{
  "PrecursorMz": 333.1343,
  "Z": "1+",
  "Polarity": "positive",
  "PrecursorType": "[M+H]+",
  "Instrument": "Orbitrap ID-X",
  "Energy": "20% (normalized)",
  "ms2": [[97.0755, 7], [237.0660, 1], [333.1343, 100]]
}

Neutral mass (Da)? 332.1273
Which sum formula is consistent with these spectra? C19H16N4O2
Determine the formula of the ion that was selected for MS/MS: C19H17N4O2+
Ring/double-bond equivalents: 14
SMILES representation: Cc1cc(C(=O)Nc2cccc(-c3nc4ccccc4o3)c2)n(C)n1
